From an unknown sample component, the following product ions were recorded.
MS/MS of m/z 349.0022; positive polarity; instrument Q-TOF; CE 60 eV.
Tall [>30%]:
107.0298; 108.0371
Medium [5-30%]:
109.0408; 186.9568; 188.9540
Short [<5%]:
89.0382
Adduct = [M+H]+
Neutral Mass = 347.9943
Precursor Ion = C12H15BrFN2O2S+
Fragments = 186.9568 C7H5BrF+, 108.0371 C7H5F+, 107.0298 C7H4F+
Formula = C12H14BrFN2O2S
Rdbe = 6
Groups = nitrile, sulfonamide, benzene ring, aryl fluoride, aryl bromide
Smiles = Cc1cc(F)c(Br)cc1S(=O)(=O)N(C)C(C)CC#N
Name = 5-bromo-N-(1-cyanopropan-2-yl)-4-fluoro-N,2-dimethylbenzene-1-sulfonamide
